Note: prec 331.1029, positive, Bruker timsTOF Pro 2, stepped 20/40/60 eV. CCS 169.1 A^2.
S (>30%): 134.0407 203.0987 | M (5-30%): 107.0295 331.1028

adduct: [M+H]+
candidate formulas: C11H18F3N2O4P (0.0 ppm), C16H15FN4OS (+1.7 ppm), C7H15F5N4O5 (-1.9 ppm); 75 CHNOPSFCl formulas within 10 ppm
formula: C16H15FN4OS
fragments: 203.0987 C12H12FN2+, 134.0407 C8H5FN+, 107.0295 C7H4F+
smiles: c1c(F)ccc(CN2CCCC2C(=O)Nc2nccs2)c1C#N
name: 1-[(2-cyano-4-fluorophenyl)methyl]-N-(1,3-thiazol-2-yl)pyrrolidine-2-carboxamide
